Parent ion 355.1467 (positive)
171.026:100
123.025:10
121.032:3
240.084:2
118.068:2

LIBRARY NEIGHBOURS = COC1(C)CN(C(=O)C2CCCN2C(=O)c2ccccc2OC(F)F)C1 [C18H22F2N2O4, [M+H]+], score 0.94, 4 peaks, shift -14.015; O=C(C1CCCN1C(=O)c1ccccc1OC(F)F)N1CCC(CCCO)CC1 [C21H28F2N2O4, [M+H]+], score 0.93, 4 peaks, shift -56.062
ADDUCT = [M+H]+
FORMULA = C17H20F2N2O4
SMILES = O=C(C1CCCN1C(=O)c1ccccc1OC(F)F)N1CC(CO)C1
INSTRUMENT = Bruker timsTOF Pro 2
COLLISION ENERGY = 40 eV
CCS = 176.9
